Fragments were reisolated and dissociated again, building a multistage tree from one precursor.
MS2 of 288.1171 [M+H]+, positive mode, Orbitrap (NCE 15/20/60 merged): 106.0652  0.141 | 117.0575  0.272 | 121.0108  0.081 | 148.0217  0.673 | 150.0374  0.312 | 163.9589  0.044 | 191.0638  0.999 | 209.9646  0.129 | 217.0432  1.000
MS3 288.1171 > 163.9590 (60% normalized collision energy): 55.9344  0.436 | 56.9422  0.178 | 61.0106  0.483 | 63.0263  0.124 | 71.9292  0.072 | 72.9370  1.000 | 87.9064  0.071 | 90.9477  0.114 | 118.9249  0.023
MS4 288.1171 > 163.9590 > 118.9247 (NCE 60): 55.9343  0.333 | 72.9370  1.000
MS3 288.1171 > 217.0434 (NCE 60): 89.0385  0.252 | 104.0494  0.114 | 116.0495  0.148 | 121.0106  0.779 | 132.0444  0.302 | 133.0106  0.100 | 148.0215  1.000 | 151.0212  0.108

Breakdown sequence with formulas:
C15H18N3OS+ -(C4H9N)-> C11H9N2OS+
Formula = C15H17N3OS
Smiles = Cc1nc(-c2ccccc2NC(=O)NC2CCC2)cs1
